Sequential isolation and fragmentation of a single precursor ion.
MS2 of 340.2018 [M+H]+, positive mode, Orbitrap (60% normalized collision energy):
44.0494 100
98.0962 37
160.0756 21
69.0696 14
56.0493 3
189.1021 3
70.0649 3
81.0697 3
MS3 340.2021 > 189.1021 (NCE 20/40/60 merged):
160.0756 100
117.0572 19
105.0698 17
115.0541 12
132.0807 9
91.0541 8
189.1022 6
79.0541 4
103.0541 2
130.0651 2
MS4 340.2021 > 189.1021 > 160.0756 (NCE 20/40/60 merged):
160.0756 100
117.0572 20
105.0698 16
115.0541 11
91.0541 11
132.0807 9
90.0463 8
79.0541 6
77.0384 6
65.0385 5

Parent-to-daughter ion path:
C20H26N3O2+ -(C9H13NO)-> C11H13N2O+ -(CH3N)-> C10H10NO+
formula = C20H25N3O2
smiles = Cc1cc(C)cc(NC(=O)N2CCCC(COc3ccncc3)C2)c1
